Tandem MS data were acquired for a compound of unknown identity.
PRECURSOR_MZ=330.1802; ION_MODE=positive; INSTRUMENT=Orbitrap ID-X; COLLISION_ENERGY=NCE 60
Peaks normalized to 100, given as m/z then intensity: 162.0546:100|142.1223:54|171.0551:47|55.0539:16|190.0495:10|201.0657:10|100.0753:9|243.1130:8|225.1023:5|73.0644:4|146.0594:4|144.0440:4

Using [M+H]+, the arithmetic 330.1802 - 1.0073 gives 329.1729 Da for M.
Got 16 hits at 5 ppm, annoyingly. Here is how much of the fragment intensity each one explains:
C12H24N7O2P 0.0 ppm, 74%
C13H24ClN7O -0.5 ppm, 80%
C11H20FN9O2 +1.6 ppm, 74%
C18H23N3O3 -3.1 ppm, 100%
C9H25FN7O3P -3.4 ppm, 60%
Most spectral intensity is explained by C18H23N3O3; it sits at -3.1 ppm with RDBE 9.
Annotated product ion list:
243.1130 C14H15N2O2+, loss of morpholine (C4H9NO)
225.1023 C14H13N2O+, loss of C4H11NO2
201.0657 C11H9N2O2+, loss of C7H15NO
171.0551 C10H7N2O+, loss of C8H17NO2
146.0594 C9H8NO+, loss of C9H16N2O2
142.1223 C8H16NO+, loss of C10H8N2O2
100.0753 C5H10NO+, loss of C13H14N2O2; methylene-morpholinium
73.0644 C4H9O+, loss of C14H15N3O2
55.0539 C4H7+, loss of C14H17N3O3
Parts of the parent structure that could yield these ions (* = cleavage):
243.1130 *CCCCNC(=O)c1cc(=O)c2ccccc2[nH]1
201.0657 *CNC(=O)c1cc(=O)c2ccccc2[nH]1
146.0594 *c1cc(=O)c2ccccc2[nH]1
142.1223 *CCCCN1CCOCC1
What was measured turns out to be O=C(NCCCCN1CCOCC1)c1cc(=O)c2ccccc2[nH]1, i.e. C18H23N3O3.
